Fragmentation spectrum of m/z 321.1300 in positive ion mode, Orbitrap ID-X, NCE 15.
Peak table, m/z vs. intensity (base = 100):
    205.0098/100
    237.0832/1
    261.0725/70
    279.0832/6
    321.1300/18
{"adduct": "[M+H]+", "formula": "C13H24N2O3S2", "fragments": "279.0832 C10H19N2O3S2+; 261.0725 C10H17N2O2S2+; 205.0098 C6H9N2O2S2+", "smiles": "CC(C)OC(C)(C)CS(=O)(=O)NCC(C)c1nccs1"}
